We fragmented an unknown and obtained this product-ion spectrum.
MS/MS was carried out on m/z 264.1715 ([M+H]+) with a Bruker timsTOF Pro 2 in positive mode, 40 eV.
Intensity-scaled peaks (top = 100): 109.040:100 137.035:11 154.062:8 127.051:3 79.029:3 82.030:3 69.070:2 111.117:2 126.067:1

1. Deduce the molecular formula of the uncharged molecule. C14H21N3O2
2. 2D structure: COc1cncc(C(=O)NC2C(C)CCCC2C)n1
